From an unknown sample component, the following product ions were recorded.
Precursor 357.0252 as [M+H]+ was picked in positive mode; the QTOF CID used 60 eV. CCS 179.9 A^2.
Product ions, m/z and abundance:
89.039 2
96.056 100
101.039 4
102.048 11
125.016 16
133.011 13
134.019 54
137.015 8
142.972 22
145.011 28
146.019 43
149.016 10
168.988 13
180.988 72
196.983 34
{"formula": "C13H13ClN4O2S2", "smiles": "Cc1sc2ccc(Cl)cc2c1S(=O)(=O)NC(C)c1nc[nH]n1", "name": "5-chloro-2-methyl-N-[1-(1H-1,2,4-triazol-3-yl)ethyl]-1-benzothiophene-3-sulfonamide"}
